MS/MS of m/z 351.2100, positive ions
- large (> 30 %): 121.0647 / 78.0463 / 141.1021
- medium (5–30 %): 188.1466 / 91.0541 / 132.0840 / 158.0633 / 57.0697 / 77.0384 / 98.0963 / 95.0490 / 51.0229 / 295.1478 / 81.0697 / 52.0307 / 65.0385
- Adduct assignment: [M+H]+
- Candidate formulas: C19H30N2O2S (-0.2 ppm), C19H27F5 (-1.6 ppm), C14H25F3N6O (-4.2 ppm); 17 CHNOPSFCl formulas within 5 ppm
- What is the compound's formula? C19H30N2O2S
- Diagnostic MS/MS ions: 121.0647 = methoxybenzyl, 91.0541 = benzyl/tropylium, 77.0384 = phenyl, 57.0697 = butyl cation
- Molecular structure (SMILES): COc1ccc(CNC(=O)N2CCCCC2CSC(C)(C)C)cc1
- Which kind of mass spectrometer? Orbitrap ID-X, MSn scans merged into one pseudo-MS2
- Collision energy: NCE 15/20/40/60 merged
